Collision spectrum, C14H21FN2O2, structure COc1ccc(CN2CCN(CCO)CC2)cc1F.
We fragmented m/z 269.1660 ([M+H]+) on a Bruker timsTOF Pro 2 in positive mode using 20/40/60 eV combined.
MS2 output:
strong (> 30 %): 139.0567 [C8H8FO+] | medium (5–30 %): 269.1669 [C14H22FN2O2+]; 77.0399 | weak (≤ 5 %): 96.0380 [C6H5F+]; 105.0346; 109.0459 [C7H6F+]
